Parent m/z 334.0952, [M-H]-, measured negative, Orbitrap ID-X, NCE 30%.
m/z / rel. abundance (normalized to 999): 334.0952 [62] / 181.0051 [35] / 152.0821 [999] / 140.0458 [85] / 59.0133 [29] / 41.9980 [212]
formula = C16H18ClN3O3
diagnostic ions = 59.0133 = acetate or sugar cross-ring ion; 41.9980 = cyanate
smiles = Cc1nn(C)c(C)c1C(=O)NC(CC(=O)O)c1cccc(Cl)c1
name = 3-(3-chlorophenyl)-3-[(1,3,5-trimethyl-1H-pyrazol-4-yl)formamido]propanoic acid
